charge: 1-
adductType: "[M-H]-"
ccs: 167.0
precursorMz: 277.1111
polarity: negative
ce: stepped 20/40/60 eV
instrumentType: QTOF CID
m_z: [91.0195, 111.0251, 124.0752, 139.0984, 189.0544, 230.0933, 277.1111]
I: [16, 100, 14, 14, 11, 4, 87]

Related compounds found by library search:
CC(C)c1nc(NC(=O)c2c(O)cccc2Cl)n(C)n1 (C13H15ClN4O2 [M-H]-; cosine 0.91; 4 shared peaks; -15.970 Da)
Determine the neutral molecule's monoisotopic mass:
278.1179
Possible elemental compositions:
C15H19ClN2O (-0.8 ppm), C8H18F4N4S (-1.6 ppm), C13H15FN4O2 (+1.7 ppm), C14H24Cl2O (-7.4 ppm), C8H18N6O3S (+8.2 ppm); 20 CHNOPSFCl formulas within 10 ppm
Molecular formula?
C13H15FN4O2
Annotation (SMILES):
CC(C)c1nc(NC(=O)c2c(O)cccc2F)n(C)n1
